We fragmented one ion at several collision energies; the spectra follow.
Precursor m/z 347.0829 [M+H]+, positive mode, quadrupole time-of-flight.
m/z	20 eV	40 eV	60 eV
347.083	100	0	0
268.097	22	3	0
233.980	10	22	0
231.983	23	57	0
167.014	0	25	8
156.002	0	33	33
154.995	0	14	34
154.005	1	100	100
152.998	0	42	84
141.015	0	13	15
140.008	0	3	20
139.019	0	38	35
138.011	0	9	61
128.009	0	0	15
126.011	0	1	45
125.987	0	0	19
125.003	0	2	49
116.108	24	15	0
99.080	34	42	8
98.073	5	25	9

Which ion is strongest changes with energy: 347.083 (C14H20ClN2O4S+) at the low end, 154.005 (C7H5ClNO+) at the high end.
1. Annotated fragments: 231.983 C8H7ClNO3S+, 154.005 C7H5ClNO+, 138.011 C7H5ClN+, 126.011 C6H5ClN+, 116.108 C6H14NO+, 99.080 C6H11O+, 98.073 C6H10O+
2. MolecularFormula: C14H19ClN2O4S
3. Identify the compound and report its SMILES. CC(NC(=O)c1cc(Cl)ccc1NS(C)(=O)=O)C1CCCO1
